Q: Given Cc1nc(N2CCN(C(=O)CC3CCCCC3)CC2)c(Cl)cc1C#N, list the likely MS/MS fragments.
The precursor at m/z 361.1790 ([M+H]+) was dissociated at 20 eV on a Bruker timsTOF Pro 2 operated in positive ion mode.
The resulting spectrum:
237.0907:100 361.1794:34 125.0968:7 97.1025:7 194.0489:6
